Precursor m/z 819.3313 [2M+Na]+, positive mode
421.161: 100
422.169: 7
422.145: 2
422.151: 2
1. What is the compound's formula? C19H22N6O4
2. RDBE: 12
3. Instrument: Bruker timsTOF Pro 2
4. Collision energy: 40 eV
5. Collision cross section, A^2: 283.9
